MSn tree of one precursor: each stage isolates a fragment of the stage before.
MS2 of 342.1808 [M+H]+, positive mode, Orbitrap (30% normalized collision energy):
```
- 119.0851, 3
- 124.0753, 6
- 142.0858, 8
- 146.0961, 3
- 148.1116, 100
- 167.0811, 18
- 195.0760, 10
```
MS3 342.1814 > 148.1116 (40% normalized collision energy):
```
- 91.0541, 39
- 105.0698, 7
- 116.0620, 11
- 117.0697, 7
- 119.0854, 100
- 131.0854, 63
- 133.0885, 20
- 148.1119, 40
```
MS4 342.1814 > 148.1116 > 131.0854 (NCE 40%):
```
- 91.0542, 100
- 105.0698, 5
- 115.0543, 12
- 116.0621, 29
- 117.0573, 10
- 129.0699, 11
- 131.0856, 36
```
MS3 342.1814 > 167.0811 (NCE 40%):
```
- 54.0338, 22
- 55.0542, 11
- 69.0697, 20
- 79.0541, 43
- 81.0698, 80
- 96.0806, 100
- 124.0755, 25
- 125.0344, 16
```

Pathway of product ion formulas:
C19H24N3O3+ -(C9H10N2O3)-> C10H14N+ -(H3N)-> C10H11+
C19H24N3O3+ -(C11H13NO)-> C8H11N2O2+
Formula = C19H23N3O3
Smiles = Cc1cccc2c1CCN(C(=O)C1CCC3(CC1)NC(=O)NC3=O)C2
